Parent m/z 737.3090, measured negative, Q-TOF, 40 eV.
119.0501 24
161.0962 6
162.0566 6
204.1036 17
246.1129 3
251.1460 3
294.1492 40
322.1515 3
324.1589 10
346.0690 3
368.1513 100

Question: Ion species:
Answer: [2M-H]-
Question: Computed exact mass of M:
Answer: 369.1576
Question: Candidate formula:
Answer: C21H23NO5
Question: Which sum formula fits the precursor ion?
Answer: C42H45N2O10-
Question: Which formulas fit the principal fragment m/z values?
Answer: 368.1513 C21H22NO5-; 324.1589 C20H22NO3-; 294.1492 C19H20NO2-; 204.1036 C12H14NO2-; 119.0501 C8H7O-
Question: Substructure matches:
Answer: carboxylic acid; amide; methoxy; benzene ring
Question: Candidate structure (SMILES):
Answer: COc1ccc(CNC(=O)C2(c3ccccc3)CCOCC2)cc1C(=O)O
Question: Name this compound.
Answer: 2-methoxy-5-{[(4-phenyloxan-4-yl)formamido]methyl}benzoic acid
